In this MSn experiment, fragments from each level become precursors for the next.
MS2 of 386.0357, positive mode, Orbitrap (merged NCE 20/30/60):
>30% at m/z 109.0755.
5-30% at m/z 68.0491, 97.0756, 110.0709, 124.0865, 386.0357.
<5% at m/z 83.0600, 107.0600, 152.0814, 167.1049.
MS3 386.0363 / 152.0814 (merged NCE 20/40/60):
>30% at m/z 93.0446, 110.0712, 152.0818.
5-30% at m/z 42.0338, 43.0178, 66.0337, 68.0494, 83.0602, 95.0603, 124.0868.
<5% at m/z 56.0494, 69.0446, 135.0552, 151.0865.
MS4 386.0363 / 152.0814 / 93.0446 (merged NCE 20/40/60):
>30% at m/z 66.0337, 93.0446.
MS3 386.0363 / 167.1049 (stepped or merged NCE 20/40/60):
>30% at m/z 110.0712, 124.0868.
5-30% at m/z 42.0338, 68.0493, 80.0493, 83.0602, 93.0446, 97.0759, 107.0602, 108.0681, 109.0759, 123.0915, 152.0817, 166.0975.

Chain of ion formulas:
C14H17IN3O2+, minus C7H7IO gives C7H10N3O+, minus C2H5NO gives C5H5N2+
C14H17IN3O2+, minus C6H4IO gives C8H13N3O+
1. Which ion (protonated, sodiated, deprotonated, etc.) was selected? [M+H]+
2. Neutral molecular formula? C14H16IN3O2
3. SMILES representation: Cc1nn(C)cc1CNC(=O)COc1ccc(I)cc1
